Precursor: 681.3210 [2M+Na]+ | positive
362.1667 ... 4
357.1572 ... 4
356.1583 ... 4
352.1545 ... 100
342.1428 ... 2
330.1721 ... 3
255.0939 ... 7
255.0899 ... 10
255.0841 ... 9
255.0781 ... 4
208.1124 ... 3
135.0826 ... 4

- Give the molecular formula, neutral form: C17H20FN5O
- Top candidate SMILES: Cn1cnnc1CC1(O)CCCN(Cc2cc(F)ccc2C#N)C1
- Which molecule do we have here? 4-fluoro-2-({3-hydroxy-3-[(4-methyl-4H-1,2,4-triazol-3-yl)methyl]piperidin-1-yl}methyl)benzonitrile
- MS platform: Bruker timsTOF Pro 2
- Which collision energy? stepped 20/40/60 eV
- Collision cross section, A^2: 255.2
